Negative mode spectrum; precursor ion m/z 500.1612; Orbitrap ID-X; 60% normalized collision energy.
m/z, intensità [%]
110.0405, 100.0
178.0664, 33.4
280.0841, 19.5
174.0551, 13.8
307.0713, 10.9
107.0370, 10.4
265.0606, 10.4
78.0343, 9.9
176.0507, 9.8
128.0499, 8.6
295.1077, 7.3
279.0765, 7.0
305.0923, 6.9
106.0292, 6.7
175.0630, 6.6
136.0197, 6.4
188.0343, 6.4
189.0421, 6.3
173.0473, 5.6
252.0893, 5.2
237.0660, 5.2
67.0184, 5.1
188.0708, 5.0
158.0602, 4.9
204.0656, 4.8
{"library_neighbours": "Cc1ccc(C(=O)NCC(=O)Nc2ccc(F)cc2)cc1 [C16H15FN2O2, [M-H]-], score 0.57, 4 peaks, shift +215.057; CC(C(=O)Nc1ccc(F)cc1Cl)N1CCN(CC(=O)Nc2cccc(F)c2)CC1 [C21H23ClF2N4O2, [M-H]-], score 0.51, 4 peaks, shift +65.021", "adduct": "[M-H]-", "formula": "C28H24FN3O5", "fragments": "307.0713 C17H11N2O4-; 280.0841 C16H12N2O3-; 265.0606 C15H9N2O3-; 174.0551 C10H8NO2-; 128.0499 C9H6N-; 110.0405 C6H5FN-; 107.0370 C6H5NO-; 78.0343 C5H4N-", "class": "Organic oxygen compounds > Organooxygen compounds > Ethers", "smiles": "COc1cc2nccc(Oc3ccc(NC(=O)C4(C(=O)Nc5ccc(F)cc5)CC4)cc3)c2cc1OC", "name": "Cabozantinib"}
